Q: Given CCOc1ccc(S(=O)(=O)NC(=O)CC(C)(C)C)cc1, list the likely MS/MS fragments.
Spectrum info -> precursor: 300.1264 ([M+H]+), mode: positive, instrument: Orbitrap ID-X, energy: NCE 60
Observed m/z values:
m/z:
57.070,65.038,77.038,81.033,91.054,95.049,103.054,109.028,111.044,139.075
Rel. Int.:
67.7,95.6,18.2,10.4,80.4,100.0,12.4,72.4,9.8,51.8
label:
C4H9+,C5H5+,C6H5+,C5H5O+,C7H7+,C6H7O+,C8H7+,-,-,-
